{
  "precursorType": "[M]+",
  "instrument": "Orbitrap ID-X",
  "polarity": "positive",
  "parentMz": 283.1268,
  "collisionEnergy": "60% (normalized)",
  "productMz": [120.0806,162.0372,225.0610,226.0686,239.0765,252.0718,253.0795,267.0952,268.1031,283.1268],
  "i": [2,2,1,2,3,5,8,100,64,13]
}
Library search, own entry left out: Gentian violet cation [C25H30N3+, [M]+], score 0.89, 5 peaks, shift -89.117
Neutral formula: C17H19N2S+
Resolved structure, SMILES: Cc1ccc2c(c1)sc(-c1ccc(N(C)C)cc1)[n+]2C
